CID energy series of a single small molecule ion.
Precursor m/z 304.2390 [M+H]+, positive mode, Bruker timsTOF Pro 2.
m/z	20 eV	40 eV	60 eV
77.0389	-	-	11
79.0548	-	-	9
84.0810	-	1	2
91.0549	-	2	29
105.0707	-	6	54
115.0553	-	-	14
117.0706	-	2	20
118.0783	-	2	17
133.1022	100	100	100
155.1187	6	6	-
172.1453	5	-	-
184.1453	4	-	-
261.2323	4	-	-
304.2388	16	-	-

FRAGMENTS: 133.1022 C10H13+, 118.0783 C9H10+, 117.0706 C9H9+, 115.0553 C9H7+, 105.0707 C8H9+, 91.0549 C7H7+, 77.0389 C6H5+
FORMULA: C18H29N3O
SMILES: CN(C)CC1CCN(C(=O)NCc2c(C)cc(C)cc2C)C1
NAME: 3-[(dimethylamino)methyl]-N-[(2,4,6-trimethylphenyl)methyl]pyrrolidine-1-carboxamide
